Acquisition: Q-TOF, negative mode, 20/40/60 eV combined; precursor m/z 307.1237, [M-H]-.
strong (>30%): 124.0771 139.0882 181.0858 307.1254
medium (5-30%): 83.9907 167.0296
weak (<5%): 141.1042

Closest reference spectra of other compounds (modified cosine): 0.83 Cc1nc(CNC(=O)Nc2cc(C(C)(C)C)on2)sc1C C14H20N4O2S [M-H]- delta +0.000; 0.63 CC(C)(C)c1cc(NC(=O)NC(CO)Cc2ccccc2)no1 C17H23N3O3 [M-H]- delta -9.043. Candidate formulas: C14H17F5N2 (-0.7 ppm), C14H20N4O2S (+0.9 ppm), C7H20F3N6O2P (-9.0 ppm); 33 CHNOPSFCl formulas within 10 ppm. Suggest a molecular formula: C14H20N4O2S. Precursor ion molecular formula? C14H19N4O2S-. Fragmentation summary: 181.0858 C8H11N3O2-; 167.0296 C7H7N2OS-; 141.1042 C7H13N2O-; 139.0882 C7H11N2O-; 124.0771 C7H10NO-; 83.9907 C3H2NS-. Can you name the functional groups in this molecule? urea, thiazole. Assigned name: 3-(5-tert-butyl-1,2-oxazol-3-yl)-1-[1-(1,3-thiazol-2-yl)propyl]urea. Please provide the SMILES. CC(C)(C)c1cc(NC(=O)NC(CC)c2nccs2)no1.
